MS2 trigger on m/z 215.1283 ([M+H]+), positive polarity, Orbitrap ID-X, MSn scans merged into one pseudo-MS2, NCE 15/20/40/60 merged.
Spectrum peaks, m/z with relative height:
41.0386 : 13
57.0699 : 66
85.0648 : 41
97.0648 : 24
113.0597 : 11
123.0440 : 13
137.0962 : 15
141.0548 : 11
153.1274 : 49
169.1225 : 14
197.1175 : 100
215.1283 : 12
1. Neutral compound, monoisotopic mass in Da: 214.1205
2. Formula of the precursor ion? C11H19O4+
3. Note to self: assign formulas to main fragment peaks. 197.1175 C11H17O3+, 169.1225 C10H17O2+, 153.1274 C10H17O+, 137.0962 C9H13O+, 123.0440 C7H7O2+, 97.0648 C6H9O+, 85.0648 C5H9O+, 57.0699 C4H9+
4. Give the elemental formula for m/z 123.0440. C7H7O2+
5. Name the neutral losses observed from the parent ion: H2O (water) to 197.1175; CH2O2 (formic acid (or H2O + CO)) to 169.1225
6. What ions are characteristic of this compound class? 57.0699 = butyl cation
7. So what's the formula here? C11H18O4
8. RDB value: 3
9. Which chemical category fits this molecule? Pyranones and derivatives
10. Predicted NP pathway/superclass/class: Polyketides > Cyclic polyketides
11. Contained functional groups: lactone, alcohol, methoxy
12. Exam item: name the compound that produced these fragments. Pestalotin
13. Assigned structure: CCCCC(O)C1CC(OC)=CC(=O)O1
